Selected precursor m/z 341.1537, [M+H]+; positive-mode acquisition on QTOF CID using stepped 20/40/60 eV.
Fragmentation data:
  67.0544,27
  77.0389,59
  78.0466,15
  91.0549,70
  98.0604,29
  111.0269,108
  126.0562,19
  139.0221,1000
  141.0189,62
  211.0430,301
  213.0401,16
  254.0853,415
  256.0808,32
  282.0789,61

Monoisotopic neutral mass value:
340.1457
Formula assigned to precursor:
C16H25N2O4S+
Give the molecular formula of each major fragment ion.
254.0853 C12H16NO3S+, 211.0430 C10H11O3S+, 139.0221 C7H7OS+, 111.0269 C6H7S+, 91.0549 C7H7+
Q: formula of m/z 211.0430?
C10H11O3S+
Loss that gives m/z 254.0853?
C4H9NO
Any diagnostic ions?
77.0389 = phenyl
Provide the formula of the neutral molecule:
C16H24N2O4S
What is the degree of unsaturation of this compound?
6
Functional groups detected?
amide, benzene ring
Structure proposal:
CCCNC(=O)C(C)NC(=O)CCS(=O)(=O)c1ccc(C)cc1
